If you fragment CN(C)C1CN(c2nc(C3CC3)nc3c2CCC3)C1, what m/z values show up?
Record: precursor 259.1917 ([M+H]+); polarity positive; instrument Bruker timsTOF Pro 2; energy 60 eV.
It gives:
"Peak m/z","relative abundance"
"77.0400","22"
"80.0507","53"
"92.0505","28"
"93.0579","20"
"94.0663","100"
"104.0509","14"
"107.0616","17"
"119.0615","31"
"121.0770","90"
"159.0928","59"
"172.0879","27"
"188.1186","13"
Ion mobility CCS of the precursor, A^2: 165.3
